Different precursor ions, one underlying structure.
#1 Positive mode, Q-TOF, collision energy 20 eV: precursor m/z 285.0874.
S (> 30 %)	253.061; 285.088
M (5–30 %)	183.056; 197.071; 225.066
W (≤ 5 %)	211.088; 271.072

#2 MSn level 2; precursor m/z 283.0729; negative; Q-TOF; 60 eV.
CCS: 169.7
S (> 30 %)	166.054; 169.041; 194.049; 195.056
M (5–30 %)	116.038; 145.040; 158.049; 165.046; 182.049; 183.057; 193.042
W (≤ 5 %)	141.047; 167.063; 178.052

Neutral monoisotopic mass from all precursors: 284.0801 from 285.0874 as [M+H]+; 284.0802 from 283.0729 as [M-H]-.
1. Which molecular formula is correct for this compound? C15H12N2O4
2. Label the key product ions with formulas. from the [M-H]- precursor, 195.056 C12H7N2O-; 158.049 C9H6N2O-; 145.040 C8H5N2O-; 141.047 C9H5N2-; 116.038 C7H4N2-
3. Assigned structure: COC(=O)c1ccc(Cc2nc3ccccc3c(=O)[nH]2)o1
